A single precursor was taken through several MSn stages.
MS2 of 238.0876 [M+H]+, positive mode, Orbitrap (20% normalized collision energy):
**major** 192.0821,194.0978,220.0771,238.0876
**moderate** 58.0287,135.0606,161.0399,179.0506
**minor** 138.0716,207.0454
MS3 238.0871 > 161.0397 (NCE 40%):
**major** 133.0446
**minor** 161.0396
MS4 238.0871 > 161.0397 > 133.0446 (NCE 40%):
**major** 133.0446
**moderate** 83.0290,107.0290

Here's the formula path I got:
C12H13FNO3+ -(C2H7NO2)-> C10H6FO+ -(CO)-> C9H6F+
Candidate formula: C12H12FNO3
Inferred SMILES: CN1C(=O)CC(C(=O)O)C1c1ccc(F)cc1
